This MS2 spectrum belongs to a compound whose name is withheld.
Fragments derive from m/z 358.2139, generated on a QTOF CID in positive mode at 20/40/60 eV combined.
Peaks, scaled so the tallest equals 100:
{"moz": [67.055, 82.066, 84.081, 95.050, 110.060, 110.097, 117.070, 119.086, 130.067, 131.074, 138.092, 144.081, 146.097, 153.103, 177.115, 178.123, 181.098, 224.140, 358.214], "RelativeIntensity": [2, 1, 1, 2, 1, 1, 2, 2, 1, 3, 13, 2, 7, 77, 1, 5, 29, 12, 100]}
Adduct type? [M+H]+. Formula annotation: C20H27N3O3. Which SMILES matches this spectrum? C1CN(CCN2C(=O)NC3(CCCC3)C2=O)CC(c2ccccc2C)O1. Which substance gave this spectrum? 3-{2-[2-(2-methylphenyl)morpholin-4-yl]ethyl}-1,3-diazaspiro[4.4]nonane-2,4-dione.
